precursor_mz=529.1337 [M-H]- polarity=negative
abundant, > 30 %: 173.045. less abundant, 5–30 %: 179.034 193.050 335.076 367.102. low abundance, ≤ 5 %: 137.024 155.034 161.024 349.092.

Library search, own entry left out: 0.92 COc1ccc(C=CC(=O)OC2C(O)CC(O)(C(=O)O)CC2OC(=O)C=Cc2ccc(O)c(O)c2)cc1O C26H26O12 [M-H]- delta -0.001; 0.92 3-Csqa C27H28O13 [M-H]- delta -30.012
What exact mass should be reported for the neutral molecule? 530.1424
Which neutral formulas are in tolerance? C19H32Cl2F4N2O4S (+2.6 ppm), C26H26O12 (-2.7 ppm), C17H23ClN10O8 (+3.9 ppm); 299 CHNOPSFCl formulas within 5 ppm
Formula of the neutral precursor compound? C26H26O12
What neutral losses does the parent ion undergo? C9H6O3 (a caffeoyl unit) to 367.102
Predicted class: Organic oxygen compounds > Organooxygen compounds
SMILES: COc1cc(C=CC(=O)OC2CC(O)(C(=O)O)CC(O)C2OC(=O)C=Cc2ccc(O)c(O)c2)ccc1O
Title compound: 4-Caffeoyl-5-feruloylquinic acid
Reported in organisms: Coffea canephora
Instrument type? Orbitrap ID-X
Collision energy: NCE 30
